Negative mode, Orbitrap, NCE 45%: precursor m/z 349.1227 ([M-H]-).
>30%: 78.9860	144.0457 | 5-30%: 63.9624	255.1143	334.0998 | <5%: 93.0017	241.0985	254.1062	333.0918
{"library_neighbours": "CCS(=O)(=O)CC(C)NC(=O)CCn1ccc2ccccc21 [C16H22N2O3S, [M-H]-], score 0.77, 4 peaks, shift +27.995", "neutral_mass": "350.1300", "candidate_formulas": "C17H22N2O4S (-0.1 ppm), C18H15FN6O (+2.4 ppm), C11H25Cl2FN4O3 (+3.4 ppm), C18H18N6S (-4.0 ppm); 46 CHNOPSFCl formulas within 5 ppm", "formula": "C17H22N2O4S", "precursor_ion": "C17H21N2O4S-", "smiles": "COc1ccc2[nH]cc(CC(=O)N3CCC(CS(C)(=O)=O)C3)c2c1"}
